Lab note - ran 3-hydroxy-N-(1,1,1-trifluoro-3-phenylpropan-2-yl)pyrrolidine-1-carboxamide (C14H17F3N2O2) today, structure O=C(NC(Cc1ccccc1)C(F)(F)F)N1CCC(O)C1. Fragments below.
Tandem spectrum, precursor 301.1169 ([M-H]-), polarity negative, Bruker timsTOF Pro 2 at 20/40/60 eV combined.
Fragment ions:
High [30-100%]: 118.0664 [C8H8N-] 231.1146 [C13H15N2O2-] 281.1115 [C14H15F2N2O2-] 301.1171 [C14H16F3N2O2-]
Mid [5-30%]: 68.9954 [CF3-] 116.0512 128.0506 [C9H6N-] 129.0661 [C5H9N2O2-] 168.0637 213.0653 [C10H8F3N2-]
Low [0-5%]: 84.0466 [C4H6NO-] 213.1037 [C13H13N2O-] 225.0865 [C8H12F3N2O2-] 241.1009
CCS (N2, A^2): 162.9
